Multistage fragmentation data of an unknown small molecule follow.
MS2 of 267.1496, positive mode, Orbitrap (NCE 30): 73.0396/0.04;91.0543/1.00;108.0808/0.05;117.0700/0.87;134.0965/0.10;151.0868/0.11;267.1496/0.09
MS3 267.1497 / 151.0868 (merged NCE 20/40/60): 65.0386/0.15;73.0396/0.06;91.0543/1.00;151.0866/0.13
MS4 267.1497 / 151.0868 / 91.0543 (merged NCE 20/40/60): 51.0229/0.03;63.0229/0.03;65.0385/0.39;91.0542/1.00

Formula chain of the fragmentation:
C17H19N2O+, minus C9H8 gives C8H11N2O+, minus CH4N2O gives C7H7+
adduct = [M+H]+
formula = C17H18N2O
smiles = O=C(NCc1ccccc1)NC1Cc2ccccc2C1
